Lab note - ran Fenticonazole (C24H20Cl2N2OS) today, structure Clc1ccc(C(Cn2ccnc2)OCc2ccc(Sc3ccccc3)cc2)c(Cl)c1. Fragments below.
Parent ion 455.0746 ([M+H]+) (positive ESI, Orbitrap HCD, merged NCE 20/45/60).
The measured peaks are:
69.0445 (4), 165.0699 (2), 166.0778 (2), 167.0857 (10), 184.0343 (6), 199.0577 (100), 455.0741 (8)
